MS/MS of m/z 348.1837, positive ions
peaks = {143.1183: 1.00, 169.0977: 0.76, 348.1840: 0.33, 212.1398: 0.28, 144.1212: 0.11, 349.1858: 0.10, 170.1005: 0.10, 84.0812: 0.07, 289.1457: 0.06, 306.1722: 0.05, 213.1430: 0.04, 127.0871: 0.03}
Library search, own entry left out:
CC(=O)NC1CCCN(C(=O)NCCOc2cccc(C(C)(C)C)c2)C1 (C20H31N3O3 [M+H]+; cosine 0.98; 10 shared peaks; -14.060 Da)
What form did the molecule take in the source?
[M+H]+
Which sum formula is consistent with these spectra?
C17H22FN5O2
Hallmark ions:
84.0812 = tetrahydropyridinium (piperidine type)
SMILES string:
CC(=O)NC1CCCN(C(=O)NCCNc2cccc(F)c2C#N)C1
Identify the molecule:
N-{2-[(2-cyano-3-fluorophenyl)amino]ethyl}-3-acetamidopiperidine-1-carboxamide
MS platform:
Bruker timsTOF Pro 2
CE:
20 eV
CCS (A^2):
177.5
